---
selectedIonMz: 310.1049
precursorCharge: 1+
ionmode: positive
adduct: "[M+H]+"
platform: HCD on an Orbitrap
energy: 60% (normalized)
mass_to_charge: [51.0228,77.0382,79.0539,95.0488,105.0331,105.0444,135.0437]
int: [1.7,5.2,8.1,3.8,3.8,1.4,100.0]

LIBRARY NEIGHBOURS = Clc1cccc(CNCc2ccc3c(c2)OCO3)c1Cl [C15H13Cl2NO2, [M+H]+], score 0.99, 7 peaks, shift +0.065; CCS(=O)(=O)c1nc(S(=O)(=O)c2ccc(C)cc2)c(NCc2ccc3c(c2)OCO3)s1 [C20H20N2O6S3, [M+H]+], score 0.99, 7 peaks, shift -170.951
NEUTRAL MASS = 309.0977
FORMULA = C16H14F3NO2
PRECURSOR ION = C16H15F3NO2+
GROUPS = secondary amine, benzene ring, trifluoromethyl
SMILES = c12ccc(CNCc3ccccc3C(F)(F)F)cc1OCO2
